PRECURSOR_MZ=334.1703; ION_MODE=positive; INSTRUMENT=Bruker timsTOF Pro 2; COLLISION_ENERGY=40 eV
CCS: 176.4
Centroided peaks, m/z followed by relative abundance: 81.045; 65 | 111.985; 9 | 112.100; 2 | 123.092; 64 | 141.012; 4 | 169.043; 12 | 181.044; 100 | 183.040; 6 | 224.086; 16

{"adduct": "[M+H]+", "neutral_mass": "333.1623", "precursor_ion": "C16H24N5OS+", "fragments": "181.044 C8H9N2OS+, 123.092 C7H11N2+, 81.045 C4H5N2+", "formula": "C16H23N5OS", "rdbe": "8", "groups": "amide, tertiary amine, imidazole, thiazole", "smiles": "CC(C)n1ccnc1CN1CCCN(C(=O)c2cscn2)CC1", "name": "1-{[1-(propan-2-yl)-1H-imidazol-2-yl]methyl}-4-(1,3-thiazole-4-carbonyl)-1,4-diazepane"}
